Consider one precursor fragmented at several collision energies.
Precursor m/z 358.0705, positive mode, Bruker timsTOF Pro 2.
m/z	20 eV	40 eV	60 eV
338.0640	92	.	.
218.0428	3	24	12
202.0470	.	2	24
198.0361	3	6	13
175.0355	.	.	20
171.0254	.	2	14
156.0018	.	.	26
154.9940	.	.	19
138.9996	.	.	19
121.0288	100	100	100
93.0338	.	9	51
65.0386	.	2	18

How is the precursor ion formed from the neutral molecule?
[M+H]+
Determine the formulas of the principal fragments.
338.0640 C16H11F3NO4+, 198.0361 C9H6F2NO2+, 171.0254 C8H5F2O2+, 156.0018 C7H2F2O2+, 154.9940 C7HF2O2+, 138.9996 C7HF2O+, 121.0288 C7H5O2+, 93.0338 C6H5O+
Q: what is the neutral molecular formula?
C16H11F4NO4
Structure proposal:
COC(=O)c1cc(NC(=O)c2ccccc2OC(F)F)c(F)cc1F
Name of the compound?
methyl 5-[2-(difluoromethoxy)benzamido]-2,4-difluorobenzoate
